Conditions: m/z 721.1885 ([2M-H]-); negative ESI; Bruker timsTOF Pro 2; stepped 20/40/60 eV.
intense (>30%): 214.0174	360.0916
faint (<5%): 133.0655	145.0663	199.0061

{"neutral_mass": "361.0984", "formula": "C18H19NO5S", "smiles": "O=S(=O)(NCC1CCOc2ccccc21)c1cccc2c1OCCO2"}
